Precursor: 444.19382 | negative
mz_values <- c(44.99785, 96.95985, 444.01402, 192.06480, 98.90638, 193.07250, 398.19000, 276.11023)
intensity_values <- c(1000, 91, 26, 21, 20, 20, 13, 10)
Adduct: [M+HCOO]-
Neutral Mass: 399.1958
Candidate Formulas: C22H26FN3O3 (-0.5 ppm), C15H26FN9OS (-2.2 ppm), C17H26F5N3O2 (+2.8 ppm), C15H31F2N5OS2 (+4.5 ppm); 40 CHNOPSFCl formulas within 5 ppm
Formula: C22H26FN3O3
Groups: urea; benzene ring; pyridine; pyrrolidine; aryl fluoride
Smiles: O=C(NCc1ccc(Oc2cccnc2)c(F)c1)N1CCC(C2CCOCC2)C1
Name: N-{[3-fluoro-4-(pyridin-3-yloxy)phenyl]methyl}-3-(oxan-4-yl)pyrrolidine-1-carboxamide
Instrument: Orbitrap ID-X
Collision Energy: stepped or merged NCE 15/20/60
